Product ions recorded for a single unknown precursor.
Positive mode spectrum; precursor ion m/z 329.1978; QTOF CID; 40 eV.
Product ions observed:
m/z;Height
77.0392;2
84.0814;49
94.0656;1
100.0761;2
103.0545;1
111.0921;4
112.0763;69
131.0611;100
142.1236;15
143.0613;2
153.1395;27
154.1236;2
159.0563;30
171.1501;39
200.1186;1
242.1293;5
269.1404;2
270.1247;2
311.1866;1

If [M+H]+ is correct, the neutral compound is 329.1978 - 1.0073 = 328.1905 Da.
A 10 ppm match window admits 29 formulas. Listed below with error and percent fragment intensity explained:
C9H26FN8O2P +1.5 ppm, 67%
C18H24N4O2 +1.8 ppm, 97%
C11H21FN10O +6.5 ppm, 89%
Best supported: C18H24N4O2, mass error +1.8 ppm, RDBE 9.
Can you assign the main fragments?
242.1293 C14H16N3O+, loss of C4H9NO
171.1501 C9H19N2O+, loss of C9H6N2O
159.0563 C9H7N2O+, loss of C9H18N2O
153.1395 C9H17N2+, loss of C9H8N2O2
142.1236 C8H16NO+, loss of C10H9N3O
131.0611 C8H7N2+, loss of C10H18N2O2
112.0763 C6H10NO+, loss of C12H15N3O
111.0921 C6H11N2+, loss of C12H14N2O2
84.0814 C5H10N+, loss of C13H15N3O2; tetrahydropyridinium (piperidine type)
The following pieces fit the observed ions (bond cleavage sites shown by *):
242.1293 *C1CCCN(C(=O)Cc2ccc3cn[nH]c3c2)C1
171.1501 *N1CCCC(C(=O)NCCC)C1
159.0563 *C(=O)Cc1ccc2cn[nH]c2c1
131.0611 *Cc1ccc2cn[nH]c2c1
What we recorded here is 1-[2-(1H-indazol-6-yl)acetyl]-N-propylpiperidine-3-carboxamide, with formula C18H24N4O2 and SMILES CCCNC(=O)C1CCCN(C(=O)Cc2ccc3cn[nH]c3c2)C1.
